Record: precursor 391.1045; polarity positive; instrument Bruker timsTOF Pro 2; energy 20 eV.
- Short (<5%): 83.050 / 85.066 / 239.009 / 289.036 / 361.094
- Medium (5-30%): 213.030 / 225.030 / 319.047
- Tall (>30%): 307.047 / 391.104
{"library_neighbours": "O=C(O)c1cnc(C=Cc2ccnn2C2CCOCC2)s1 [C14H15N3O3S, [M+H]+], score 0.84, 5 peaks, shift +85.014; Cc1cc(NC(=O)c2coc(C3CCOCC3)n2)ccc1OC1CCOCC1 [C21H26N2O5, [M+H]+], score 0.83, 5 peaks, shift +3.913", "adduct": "[M+H]+", "candidate_formulas": "C16H10F4N8 (+2.0 ppm), C18H16F2N4O2S (+2.6 ppm), C14H12F2N10S (+9.5 ppm); 181 CHNOPSFCl formulas within 10 ppm", "formula": "C18H16F2N4O2S", "groups": "amide; benzene ring; pyrazole; thiazole; aryl fluoride", "smiles": "Fc1cccc(F)c1-c1csc(NC(=O)c2ccn(C3CCOCC3)n2)n1"}
